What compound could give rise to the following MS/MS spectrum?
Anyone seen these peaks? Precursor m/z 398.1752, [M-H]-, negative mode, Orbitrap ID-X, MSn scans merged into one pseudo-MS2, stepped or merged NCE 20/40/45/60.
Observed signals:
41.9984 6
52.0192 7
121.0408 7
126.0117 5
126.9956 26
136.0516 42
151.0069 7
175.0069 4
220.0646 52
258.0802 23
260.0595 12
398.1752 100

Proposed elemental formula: C21H26ClN5O. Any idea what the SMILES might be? c1(NC(=O)C(C)Cc2c(C)nn(C)c2C)c(C)c(C)nn1-c1ccc(Cl)cc1.
